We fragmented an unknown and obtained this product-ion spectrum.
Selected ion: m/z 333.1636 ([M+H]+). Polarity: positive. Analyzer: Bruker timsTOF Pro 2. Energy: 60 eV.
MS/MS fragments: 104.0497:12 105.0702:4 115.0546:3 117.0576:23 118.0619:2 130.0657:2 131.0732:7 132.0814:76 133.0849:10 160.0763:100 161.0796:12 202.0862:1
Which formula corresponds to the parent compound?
C18H24N2O2S
Propose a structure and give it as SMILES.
CC(=O)N1CCCc2cc(C(=O)N3CCSC(C)C3C)ccc21
